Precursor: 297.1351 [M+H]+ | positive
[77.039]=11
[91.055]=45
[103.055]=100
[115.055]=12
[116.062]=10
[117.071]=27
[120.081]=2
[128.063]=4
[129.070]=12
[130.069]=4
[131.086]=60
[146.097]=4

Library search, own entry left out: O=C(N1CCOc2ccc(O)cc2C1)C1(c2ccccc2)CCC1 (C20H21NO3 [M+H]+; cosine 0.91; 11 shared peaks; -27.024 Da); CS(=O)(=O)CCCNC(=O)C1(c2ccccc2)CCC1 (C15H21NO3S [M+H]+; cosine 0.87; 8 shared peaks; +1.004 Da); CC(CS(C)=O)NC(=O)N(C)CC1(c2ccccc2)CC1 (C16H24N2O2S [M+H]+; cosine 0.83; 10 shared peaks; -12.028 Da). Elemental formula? C16H16N4O2. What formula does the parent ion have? C16H17N4O2+. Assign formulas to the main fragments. 131.086 C10H11+, 129.070 C10H9+, 117.071 C9H9+, 116.062 C9H8+, 115.055 C9H7+, 103.055 C8H7+, 91.055 C7H7+, 77.039 C6H5+. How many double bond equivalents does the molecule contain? 11. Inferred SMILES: Cc1nc(Cc2noc(C3(c4ccccc4)CCC3)n2)no1. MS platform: Bruker timsTOF Pro 2. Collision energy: 40 eV. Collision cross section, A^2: 165.2.
